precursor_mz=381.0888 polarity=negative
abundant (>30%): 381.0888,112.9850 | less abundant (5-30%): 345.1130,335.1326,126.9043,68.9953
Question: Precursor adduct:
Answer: [M+Cl]-
Question: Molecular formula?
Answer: C17H19ClN4O2
Question: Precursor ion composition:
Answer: C17H19Cl2N4O2-
Question: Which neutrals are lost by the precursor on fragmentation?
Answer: ClH (hydrogen chloride) to 345.1130
Question: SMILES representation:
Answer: CC(=O)N1CCC(NC(=O)CCn2cc(Cl)cn2)c2ccccc21
Question: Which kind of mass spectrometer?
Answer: Orbitrap ID-X
Question: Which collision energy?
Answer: 15% (normalized)
